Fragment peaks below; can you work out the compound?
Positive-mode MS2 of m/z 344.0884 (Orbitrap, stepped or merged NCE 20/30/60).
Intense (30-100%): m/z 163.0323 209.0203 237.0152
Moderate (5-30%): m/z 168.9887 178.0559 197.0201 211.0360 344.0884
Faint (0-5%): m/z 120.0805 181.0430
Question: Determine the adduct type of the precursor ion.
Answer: [M+H]+
Question: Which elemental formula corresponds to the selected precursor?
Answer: C17H18N3OS2+
Question: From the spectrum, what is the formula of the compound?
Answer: C17H17N3OS2
Question: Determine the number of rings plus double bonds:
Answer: 11
Question: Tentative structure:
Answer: Cc1ccccc1NC(=O)CSc1ncnc2sc(C)c(C)c12
